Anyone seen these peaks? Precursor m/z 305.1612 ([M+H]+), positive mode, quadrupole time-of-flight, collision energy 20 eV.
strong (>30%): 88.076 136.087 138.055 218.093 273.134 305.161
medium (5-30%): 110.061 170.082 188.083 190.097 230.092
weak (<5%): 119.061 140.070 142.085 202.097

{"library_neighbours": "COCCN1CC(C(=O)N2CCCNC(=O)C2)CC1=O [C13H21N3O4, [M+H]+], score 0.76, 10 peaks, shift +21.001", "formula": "C15H20N4O3", "fragments": "273.134 C14H17N4O2+; 218.093 C11H12N3O2+; 138.055 C7H8NO2+; 136.087 C7H10N3+; 88.076 C4H10NO+", "neutral_losses": "CH4O (methanol) to 273.134", "smiles": "COCCN1CC(C(=O)Nc2nccnc2C2CC2)CC1=O"}
